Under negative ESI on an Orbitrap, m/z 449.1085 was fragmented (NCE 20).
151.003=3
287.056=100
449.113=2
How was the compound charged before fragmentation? [M-H]-
Which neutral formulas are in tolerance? C12H28Cl2N8O2S2 (+0.9 ppm), C21H22O11 (-1.0 ppm), C18H23ClN8S2 (-4.0 ppm), C21H24FN2O4PS (-4.6 ppm); 165 CHNOPSFCl formulas within 5 ppm
What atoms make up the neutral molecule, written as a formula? C21H22O11
Fragmentation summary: 287.056 C15H11O6-; 151.003 C7H3O4-
Which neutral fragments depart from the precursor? C6H10O5 (an anhydrohexose) to 287.056
What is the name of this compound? Eriodictyol-7-O-glucoside
Resolved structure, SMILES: O1c2cc(OC3OC(CO)C(O)C(O)C3O)cc(O)c2C(=O)CC1c1ccc(O)c(O)c1
Documented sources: Viscum coloratum, Viscum articulatum and others
